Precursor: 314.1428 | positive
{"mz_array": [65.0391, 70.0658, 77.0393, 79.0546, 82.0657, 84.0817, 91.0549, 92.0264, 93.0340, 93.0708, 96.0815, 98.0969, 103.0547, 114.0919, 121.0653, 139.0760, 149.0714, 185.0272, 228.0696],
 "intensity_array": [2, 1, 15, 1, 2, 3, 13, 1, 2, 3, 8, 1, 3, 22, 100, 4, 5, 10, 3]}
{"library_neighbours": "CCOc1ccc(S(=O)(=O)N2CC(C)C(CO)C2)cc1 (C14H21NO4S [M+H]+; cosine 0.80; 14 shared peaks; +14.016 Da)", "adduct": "[M+H]+", "neutral_mass": "313.1348", "candidate_formulas": "C15H21ClFN3O (-0.6 ppm), C10H18F3N5O3 (-2.1 ppm), C15H23NO4S (+2.4 ppm), C17H25Cl2N (-2.8 ppm), C12H19N5O5 (-9.9 ppm); 32 CHNOPSFCl formulas within 10 ppm", "formula": "C15H23NO4S", "rdbe": "5", "smiles": "CCOc1cccc(S(=O)(=O)N2CCCC(COC)C2)c1", "name": "1-(3-ethoxybenzenesulfonyl)-3-(methoxymethyl)piperidine", "instrument": "Bruker timsTOF Pro 2", "collision_energy": "40 eV", "ccs": "169.6"}
